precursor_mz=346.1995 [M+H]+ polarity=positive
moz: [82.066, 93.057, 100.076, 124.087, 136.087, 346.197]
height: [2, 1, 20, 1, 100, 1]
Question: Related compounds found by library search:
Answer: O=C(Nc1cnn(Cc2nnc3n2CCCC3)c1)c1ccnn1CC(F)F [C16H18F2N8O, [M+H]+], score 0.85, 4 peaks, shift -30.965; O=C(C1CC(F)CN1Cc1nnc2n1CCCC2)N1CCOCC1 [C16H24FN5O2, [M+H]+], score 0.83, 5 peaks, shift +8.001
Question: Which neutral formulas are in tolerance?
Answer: C21H28FNS (-1.2 ppm), C14H28N5O3P (-2.2 ppm), C16H23N7O2 (+2.6 ppm), C9H28FN9S2 (+8.4 ppm); 33 CHNOPSFCl formulas within 10 ppm
Question: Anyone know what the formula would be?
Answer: C16H23N7O2
Question: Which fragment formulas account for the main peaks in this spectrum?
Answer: 136.087 C7H10N3+; 100.076 C5H10NO+
Question: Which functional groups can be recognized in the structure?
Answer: amide; tertiary amine; morpholine; pyrazole
Question: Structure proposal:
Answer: O=C(CN1CCOCC1)Nc1cnn(Cc2nnc3n2CCCC3)c1
Question: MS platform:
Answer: Bruker timsTOF Pro 2
Question: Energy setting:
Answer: 40 eV
Question: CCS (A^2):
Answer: 192.8
